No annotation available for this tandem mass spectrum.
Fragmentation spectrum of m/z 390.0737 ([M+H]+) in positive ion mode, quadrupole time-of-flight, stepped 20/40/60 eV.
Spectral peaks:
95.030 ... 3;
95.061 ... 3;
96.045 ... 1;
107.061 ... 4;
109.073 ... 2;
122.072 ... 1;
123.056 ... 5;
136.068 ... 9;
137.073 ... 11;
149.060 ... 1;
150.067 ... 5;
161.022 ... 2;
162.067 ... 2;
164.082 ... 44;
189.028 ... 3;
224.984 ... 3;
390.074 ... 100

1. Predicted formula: C15H14F3N3O4S
2. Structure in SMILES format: Cn1cnc2c(c1=O)CCN(S(=O)(=O)c1ccc(OC(F)(F)F)cc1)C2
3. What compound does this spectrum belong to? 3-methyl-7-[4-(trifluoromethoxy)benzenesulfonyl]-3H,4H,5H,6H,7H,8H-pyrido[3,4-d]pyrimidin-4-one
